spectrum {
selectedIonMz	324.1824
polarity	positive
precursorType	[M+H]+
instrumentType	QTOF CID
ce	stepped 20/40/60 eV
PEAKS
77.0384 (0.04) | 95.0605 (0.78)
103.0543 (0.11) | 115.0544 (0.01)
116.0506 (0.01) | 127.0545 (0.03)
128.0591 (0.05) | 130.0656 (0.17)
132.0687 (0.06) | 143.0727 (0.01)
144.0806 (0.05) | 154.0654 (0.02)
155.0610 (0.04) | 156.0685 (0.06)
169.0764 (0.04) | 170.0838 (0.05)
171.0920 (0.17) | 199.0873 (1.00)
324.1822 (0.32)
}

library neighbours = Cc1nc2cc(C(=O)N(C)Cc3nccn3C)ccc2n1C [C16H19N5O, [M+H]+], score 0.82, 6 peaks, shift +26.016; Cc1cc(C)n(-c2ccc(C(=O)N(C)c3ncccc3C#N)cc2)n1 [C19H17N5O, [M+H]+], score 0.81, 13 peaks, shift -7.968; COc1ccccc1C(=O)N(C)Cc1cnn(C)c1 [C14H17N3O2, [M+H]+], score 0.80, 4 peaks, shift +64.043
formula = C18H21N5O
precursor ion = C18H22N5O+
fragments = 199.0873 C12H11N2O+, 171.0920 C11H11N2+, 95.0605 C5H7N2+
smiles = C(=O)(c1ccc(-n2nc(C)cc2C)cc1)N(C)Cc1nccn1C
